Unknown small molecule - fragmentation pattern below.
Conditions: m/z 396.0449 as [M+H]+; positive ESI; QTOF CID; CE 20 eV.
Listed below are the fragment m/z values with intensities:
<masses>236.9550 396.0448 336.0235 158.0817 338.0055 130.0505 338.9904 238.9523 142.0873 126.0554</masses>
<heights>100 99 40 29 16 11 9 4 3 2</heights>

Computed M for [M+H]+: 396.0449 - 1.0073 = 395.0376
The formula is C17H18BrNO5 (+2.0 ppm, RDBE 9).
Top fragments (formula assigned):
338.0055 C14H13BrNO4+, loss of C3H6O
336.0235 C15H15BrNO3+, loss of C2H4O2
236.9550 C10H6BrO2+, loss of C7H13NO3
158.0817 C7H12NO3+, loss of C10H7BrO2
130.0505 C5H8NO3+, loss of C12H11BrO2
Fragments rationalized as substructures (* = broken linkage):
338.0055 *C(CN(*)C(=O)c1oc2ccc(Br)cc2c1C)C(=O)OC
336.0235 *C1CN(C(=O)c2oc3ccc(Br)cc3c2C)CC(C)O1
236.9550 *C(=O)c1oc2ccc(Br)cc2c1C
158.0817 *N1CC(C)OC(C(=O)OC)C1
Note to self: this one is c1cc2oc(C(=O)N3CC(C)OC(C(=O)OC)C3)c(C)c2cc1Br, C17H18BrNO5.
